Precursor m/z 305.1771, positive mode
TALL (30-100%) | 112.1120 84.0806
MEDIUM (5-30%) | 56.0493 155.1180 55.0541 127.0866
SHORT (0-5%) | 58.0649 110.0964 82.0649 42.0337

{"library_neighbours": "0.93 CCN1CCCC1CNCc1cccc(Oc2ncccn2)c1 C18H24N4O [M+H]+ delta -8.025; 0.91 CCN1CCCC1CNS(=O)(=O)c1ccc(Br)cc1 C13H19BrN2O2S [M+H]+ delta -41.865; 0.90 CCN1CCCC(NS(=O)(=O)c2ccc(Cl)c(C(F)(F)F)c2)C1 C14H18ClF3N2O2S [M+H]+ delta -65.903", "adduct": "[M+H]+", "formula": "C16H21FN4O", "precursor_ion": "C16H22FN4O+", "smiles": "CCN1CCCC1CNc1nnc(Cc2ccccc2F)o1", "instrument": "Orbitrap ID-X", "collision_energy": "NCE 60%"}
